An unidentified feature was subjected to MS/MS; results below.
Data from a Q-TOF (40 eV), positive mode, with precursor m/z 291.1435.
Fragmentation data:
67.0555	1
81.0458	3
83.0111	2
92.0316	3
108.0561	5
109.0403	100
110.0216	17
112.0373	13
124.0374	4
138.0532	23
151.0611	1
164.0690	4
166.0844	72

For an [M+H]+ ion, the uncharged species has mass 291.1435 - 1.0073 = 290.1362 Da.
Formula: C12H17F3N4O, +2.7 ppm, RDBE 5 (one of 21 candidates at 10 ppm).
Product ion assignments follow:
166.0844 C7H11F3N+, loss of C5H7N3O
164.0690 C7H9F3N+, loss of C5H9N3O
138.0532 C5H7F3N+, loss of C7H11N3O
112.0373 C3H5F3N+, loss of C9H13N3O
110.0216 C3H3F3N+, loss of C9H15N3O
109.0403 C5H5N2O+, loss of C7H13F3N2
108.0561 C5H6N3+, loss of C7H12F3NO
Observed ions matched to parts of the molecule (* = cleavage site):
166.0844 *C1CCN(CC(F)(F)F)CC1
164.0690 *C1CCN(CC(F)(F)F)CC1
109.0403 *C(=O)c1cn(C)cn1
Verdict: C(=O)(NC1CCN(CC(F)(F)F)CC1)c1cn(C)cn1 (formula C12H17F3N4O).
